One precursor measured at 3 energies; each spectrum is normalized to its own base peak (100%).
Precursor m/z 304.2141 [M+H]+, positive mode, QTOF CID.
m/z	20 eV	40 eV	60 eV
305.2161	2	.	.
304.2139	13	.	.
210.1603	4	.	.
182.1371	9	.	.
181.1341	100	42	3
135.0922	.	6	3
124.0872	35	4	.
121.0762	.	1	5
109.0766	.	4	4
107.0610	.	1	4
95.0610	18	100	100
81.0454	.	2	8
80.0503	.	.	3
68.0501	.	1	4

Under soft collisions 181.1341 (C10H17N2O+) leads; under hard collisions 95.0610 (C5H7N2+) leads.
FRAGMENTS: 181.1341 C10H17N2O+, 124.0872 C6H10N3+, 95.0610 C5H7N2+
FORMULA: C16H25N5O
SMILES: c1cnn(CC)c1C1OCCCC1CNCc1n[nH]cc1C
